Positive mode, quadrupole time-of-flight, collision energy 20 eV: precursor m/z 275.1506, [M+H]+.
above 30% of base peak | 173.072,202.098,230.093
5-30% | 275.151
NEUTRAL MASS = 274.1430
FORMULA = C14H18N4O2
FRAGMENTS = 230.093 C12H12N3O2+; 202.098 C11H12N3O+; 173.072 C10H9N2O+
GROUPS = amide; benzene ring; imidazole
SMILES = Cc1nc2cc(C(=O)NCC(=O)N(C)C)ccc2n1C
